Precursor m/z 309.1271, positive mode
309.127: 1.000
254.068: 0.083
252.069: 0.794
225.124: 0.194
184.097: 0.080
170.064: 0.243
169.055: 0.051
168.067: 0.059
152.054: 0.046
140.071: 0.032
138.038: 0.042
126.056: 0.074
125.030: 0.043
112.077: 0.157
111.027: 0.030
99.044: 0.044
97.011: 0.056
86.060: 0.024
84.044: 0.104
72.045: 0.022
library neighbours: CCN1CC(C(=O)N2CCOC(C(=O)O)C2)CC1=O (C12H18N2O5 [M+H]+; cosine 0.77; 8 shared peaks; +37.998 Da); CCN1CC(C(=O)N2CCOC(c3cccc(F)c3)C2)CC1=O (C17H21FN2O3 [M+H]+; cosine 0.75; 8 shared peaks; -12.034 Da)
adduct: [M+H]+
formula: C15H20N2O3S
smiles: c1ccc(C2CN(C(=O)C3CC(=O)N(CC)C3)CCO2)s1
instrument: Bruker timsTOF Pro 2
collision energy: 20/40/60 eV combined
ccs: 171.0
